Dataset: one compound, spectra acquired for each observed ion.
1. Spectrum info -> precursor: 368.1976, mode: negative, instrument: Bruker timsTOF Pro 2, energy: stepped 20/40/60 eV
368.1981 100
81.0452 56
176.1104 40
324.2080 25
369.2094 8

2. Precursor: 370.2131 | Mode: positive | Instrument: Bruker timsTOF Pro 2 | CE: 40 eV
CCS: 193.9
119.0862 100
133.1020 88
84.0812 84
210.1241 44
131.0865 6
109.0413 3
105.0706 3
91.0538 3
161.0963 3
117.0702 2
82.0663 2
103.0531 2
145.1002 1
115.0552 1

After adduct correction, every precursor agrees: 369.2049 from 368.1976 as [M-H]-, 369.2058 from 370.2131 as [M+H]+.
FORMULA: C21H27N3O3
FRAGMENTS: from the [M+H]+ precursor, 210.1241 C10H16N3O2+, 133.1020 C10H13+, 131.0865 C10H11+, 119.0862 C9H11+, 84.0812 C5H10N+
SMILES: Cc1cc(C)cc(CCC(=O)N2CCC(n3ncc(C(=O)O)c3C)CC2)c1
NAME: 1-{1-[3-(3,5-dimethylphenyl)propanoyl]piperidin-4-yl}-5-methyl-1H-pyrazole-4-carboxylic acid
